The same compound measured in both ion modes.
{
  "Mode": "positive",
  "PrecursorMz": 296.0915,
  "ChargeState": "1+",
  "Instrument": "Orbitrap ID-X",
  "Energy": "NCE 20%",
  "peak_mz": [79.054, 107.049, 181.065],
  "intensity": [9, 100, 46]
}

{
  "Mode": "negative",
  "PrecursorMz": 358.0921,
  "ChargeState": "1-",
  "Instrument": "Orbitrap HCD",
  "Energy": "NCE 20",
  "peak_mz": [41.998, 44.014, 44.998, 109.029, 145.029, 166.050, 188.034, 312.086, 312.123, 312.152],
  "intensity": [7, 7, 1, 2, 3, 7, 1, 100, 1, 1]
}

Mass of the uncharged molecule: 313.0948 from 296.0915 as [M+H-H2O]+, 313.0939 from 358.0921 as [M+HCOO]-.
FORMULA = C17H15NO5
FRAGMENTS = from the [M+H-H2O]+ precursor, 107.049 C7H7O+; 79.054 C6H7+
SMILES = O=C(NCCC(O)c1ccco1)c1cc(=O)c2ccccc2o1
